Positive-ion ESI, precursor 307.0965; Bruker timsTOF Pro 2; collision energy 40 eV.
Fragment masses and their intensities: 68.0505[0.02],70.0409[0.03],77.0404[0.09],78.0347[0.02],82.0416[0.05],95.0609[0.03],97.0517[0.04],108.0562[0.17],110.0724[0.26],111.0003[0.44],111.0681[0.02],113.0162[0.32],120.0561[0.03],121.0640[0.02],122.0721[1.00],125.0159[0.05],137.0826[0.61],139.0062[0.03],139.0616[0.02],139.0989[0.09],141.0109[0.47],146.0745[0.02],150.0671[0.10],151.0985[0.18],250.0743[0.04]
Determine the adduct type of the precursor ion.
[M+H]+
Formula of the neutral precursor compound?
C14H15ClN4O2
Annotation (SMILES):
O=C(COc1ccc(Cl)cc1)NCc1nncn1C1CC1
